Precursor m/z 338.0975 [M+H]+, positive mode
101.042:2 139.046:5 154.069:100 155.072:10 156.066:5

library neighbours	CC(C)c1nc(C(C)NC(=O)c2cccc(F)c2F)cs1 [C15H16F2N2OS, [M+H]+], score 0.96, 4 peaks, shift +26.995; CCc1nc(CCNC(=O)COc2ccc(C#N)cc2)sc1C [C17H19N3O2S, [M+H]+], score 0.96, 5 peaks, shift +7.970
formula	C15H16FN3O3S
fragments	139.046 C7H9NS+
smiles	CCc1nc(CCNC(=O)c2ccc([N+](=O)[O-])cc2F)sc1C
instrument	Bruker timsTOF Pro 2
collision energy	40 eV
ccs	178.2
